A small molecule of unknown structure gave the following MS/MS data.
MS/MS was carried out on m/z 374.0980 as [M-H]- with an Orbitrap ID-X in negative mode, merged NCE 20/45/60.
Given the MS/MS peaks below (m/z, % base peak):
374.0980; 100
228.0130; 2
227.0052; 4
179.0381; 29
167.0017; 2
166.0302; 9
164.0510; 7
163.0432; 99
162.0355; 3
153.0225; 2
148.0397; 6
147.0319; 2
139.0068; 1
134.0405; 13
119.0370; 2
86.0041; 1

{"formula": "C18H18FN3O3S", "smiles": "O=C1CCc2cc(S(=O)(=O)N3CCCC3c3cccnc3)c(F)cc2N1", "name": "7-fluoro-6-{[2-(pyridin-3-yl)pyrrolidin-1-yl]sulfonyl}-1,2,3,4-tetrahydroquinolin-2-one"}
